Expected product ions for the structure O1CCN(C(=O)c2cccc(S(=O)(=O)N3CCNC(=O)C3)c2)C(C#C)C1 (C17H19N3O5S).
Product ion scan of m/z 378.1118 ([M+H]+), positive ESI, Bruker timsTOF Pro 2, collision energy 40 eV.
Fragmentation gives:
# DOMINANT [30-100%]
168.996 [C7H5O3S+],267.044 [C11H11N2O4S+],105.034 [C7H5O+]
# INTERMEDIATE [5-30%]
121.029 [C7H5O2+],215.095,239.048 [C10H11N2O3S+],120.021,191.082
Collision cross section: 182.2
